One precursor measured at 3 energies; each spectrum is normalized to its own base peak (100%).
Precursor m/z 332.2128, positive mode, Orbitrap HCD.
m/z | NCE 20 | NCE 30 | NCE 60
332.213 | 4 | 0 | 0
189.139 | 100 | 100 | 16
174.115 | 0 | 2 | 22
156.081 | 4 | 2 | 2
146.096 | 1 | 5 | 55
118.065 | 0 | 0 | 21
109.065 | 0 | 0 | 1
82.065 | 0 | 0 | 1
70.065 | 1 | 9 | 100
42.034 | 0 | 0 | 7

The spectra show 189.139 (C12H17N2+) as the strongest signal at low energy, with 70.065 (C4H8N+) taking its place at high energy.
Q: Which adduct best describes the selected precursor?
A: [M+H]+
Q: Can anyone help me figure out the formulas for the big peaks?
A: 189.139 C12H17N2+; 174.115 C11H14N2+; 146.096 C10H12N+; 118.065 C8H8N+; 70.065 C4H8N+
Q: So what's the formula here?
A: C22H25N3
Q: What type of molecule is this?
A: Organoheterocyclic compounds > Diazinanes > Piperazines
Q: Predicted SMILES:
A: C1CN(CCc2ccc3ccccc3n2)CCN1c1cccc(C)c1
Q: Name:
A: Centhaquine
